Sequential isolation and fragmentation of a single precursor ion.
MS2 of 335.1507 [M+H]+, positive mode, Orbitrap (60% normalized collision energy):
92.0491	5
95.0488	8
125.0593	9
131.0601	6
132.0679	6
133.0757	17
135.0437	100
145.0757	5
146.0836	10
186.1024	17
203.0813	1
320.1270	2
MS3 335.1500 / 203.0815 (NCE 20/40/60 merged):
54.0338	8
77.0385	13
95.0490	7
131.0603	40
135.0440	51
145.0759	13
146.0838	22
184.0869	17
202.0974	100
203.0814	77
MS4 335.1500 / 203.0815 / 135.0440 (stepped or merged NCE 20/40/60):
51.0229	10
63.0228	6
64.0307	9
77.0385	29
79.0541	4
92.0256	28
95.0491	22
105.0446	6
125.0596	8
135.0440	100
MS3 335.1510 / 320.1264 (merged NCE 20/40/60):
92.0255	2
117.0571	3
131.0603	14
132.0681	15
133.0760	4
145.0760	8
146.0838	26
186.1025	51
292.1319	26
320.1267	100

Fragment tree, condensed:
C19H19N4O2+, minus C8H8N2 gives C11H11N2O2+
C19H19N4O2+, minus CH3 gives C18H16N4O2+
formula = C19H18N4O2
smiles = C(Cn1c(C)nc2ccccc21)c1noc(-c2ccc(OC)cc2)n1
